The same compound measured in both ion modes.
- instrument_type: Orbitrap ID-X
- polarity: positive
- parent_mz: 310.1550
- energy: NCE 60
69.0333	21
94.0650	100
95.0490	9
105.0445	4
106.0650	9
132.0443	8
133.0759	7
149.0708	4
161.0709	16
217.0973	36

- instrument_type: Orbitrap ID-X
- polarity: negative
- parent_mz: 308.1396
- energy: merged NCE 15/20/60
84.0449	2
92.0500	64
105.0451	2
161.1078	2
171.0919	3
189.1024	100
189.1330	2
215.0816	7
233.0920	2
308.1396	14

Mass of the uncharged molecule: 309.1477 from 310.1550 as [M+H]+, 309.1469 from 308.1396 as [M-H]-.
Question: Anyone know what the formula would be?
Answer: C18H19N3O2
Question: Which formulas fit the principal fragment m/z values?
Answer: from the [M-H]- precursor, 215.0816 C12H11N2O2-; 189.1024 C11H13N2O-; 92.0500 C6H6N-
Question: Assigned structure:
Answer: C1(=O)CCCN1c1cc(NC(=O)Nc2ccccc2)ccc1C
